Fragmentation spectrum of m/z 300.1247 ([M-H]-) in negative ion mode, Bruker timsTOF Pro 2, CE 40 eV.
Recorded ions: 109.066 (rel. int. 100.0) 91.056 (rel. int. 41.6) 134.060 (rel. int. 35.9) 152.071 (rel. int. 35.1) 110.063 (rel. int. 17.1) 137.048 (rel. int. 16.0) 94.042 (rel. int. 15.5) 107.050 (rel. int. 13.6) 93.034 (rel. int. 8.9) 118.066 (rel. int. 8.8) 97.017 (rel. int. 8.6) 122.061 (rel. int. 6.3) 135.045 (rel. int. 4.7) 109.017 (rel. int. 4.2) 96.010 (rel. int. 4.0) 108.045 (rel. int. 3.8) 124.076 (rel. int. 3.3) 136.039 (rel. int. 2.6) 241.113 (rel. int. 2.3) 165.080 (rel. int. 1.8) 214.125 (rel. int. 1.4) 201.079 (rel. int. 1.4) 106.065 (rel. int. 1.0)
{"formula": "C17H19NO4", "smiles": "CC(C)c1occc1C(=O)NCCc1ccc(C(=O)O)cc1"}
